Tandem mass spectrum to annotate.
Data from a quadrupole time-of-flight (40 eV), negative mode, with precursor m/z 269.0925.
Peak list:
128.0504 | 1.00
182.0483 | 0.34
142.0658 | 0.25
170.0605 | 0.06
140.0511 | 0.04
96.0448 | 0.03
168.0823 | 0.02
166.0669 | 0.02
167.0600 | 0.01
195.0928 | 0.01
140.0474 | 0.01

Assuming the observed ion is [M-H]-, M is 269.0925 + 1.0073 = 270.0998 Da.
We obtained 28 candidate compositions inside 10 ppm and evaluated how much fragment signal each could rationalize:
C7H18N4O5S -0.1 ppm, 99%
C9H15N6O2P +1.4 ppm, 100%
C15H14N2O3 -2.5 ppm, 100%
C8H11FN8O2 +3.2 ppm, 100%
C11H10N8O +7.5 ppm, 96%
Candidate C15H14N2O3 preferred (-2.5 ppm, RDBE 10); candidates such as C9H15N6O2P achieve the same coverage only with more heteroatom kinds.
Formulas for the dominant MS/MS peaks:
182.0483 C11H6N2O-, loss of C4H7O2
170.0605 C11H8NO-, loss of C4H5NO2
140.0511 C10H6N-, loss of C5H7NO3
128.0504 C9H6N-, loss of C6H7NO3
96.0448 C5H6NO-, loss of C10H7NO2
Fragment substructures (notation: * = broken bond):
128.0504 *c1ccc2ncccc2c1
Compound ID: 2-[N-(prop-2-en-1-yl)-1-(quinolin-6-yl)formamido]acetic acid; molecular formula C15H14N2O3; SMILES C=CCN(CC(=O)O)C(=O)c1ccc2ncccc2c1
